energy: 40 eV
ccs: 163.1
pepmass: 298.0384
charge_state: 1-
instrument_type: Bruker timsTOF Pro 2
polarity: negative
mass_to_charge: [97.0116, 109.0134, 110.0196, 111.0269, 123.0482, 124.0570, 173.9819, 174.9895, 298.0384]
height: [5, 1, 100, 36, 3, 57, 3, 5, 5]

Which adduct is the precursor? [M-H]-. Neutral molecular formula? C13H14FNO2S2. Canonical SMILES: Cc1cc(S(=O)(=O)Nc2cc(F)ccc2C)c(C)s1. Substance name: N-(5-fluoro-2-methylphenyl)-2,5-dimethylthiophene-3-sulfonamide.
